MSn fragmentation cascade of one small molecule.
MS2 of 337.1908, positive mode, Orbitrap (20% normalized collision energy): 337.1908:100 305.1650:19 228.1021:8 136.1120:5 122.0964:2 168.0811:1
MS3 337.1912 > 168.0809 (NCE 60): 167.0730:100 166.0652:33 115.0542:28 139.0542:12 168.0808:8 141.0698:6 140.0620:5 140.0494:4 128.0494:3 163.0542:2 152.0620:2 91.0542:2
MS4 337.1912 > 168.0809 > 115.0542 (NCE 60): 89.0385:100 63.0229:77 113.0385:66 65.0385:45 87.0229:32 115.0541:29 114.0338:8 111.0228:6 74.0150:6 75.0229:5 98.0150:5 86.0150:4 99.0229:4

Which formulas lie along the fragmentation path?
C21H25N2O2+ -(C9H15NO2)-> C12H10N+ -(C3H3N)-> C9H7+
Question: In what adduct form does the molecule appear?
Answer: [M+H]+
Question: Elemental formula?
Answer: C21H24N2O2
Question: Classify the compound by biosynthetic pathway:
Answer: Alkaloids / Tryptophan alkaloids
Question: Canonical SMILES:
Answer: CCC12C=CCN3CCC4(C(=C(C(=O)OC)C1)Nc1ccccc14)C32
Question: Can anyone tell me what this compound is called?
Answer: Tabersonine
